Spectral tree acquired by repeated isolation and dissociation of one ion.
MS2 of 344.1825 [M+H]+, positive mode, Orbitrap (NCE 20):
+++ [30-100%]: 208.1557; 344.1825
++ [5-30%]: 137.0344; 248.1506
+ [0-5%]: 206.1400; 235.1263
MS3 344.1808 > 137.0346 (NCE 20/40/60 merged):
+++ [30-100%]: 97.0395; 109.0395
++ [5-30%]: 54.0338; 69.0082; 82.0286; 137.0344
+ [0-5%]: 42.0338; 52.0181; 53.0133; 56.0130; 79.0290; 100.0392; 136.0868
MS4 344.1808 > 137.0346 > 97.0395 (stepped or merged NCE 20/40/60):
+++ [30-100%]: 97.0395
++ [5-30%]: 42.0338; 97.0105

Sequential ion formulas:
C16H22N7O2+ -(C10H17N5)-> C6H5N2O2+ -(C2O)-> C4H5N2O+
Formula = C16H21N7O2
Smiles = CN(C)c1ccc(N2CCN(C(=O)COc3ncccn3)CC2)nn1
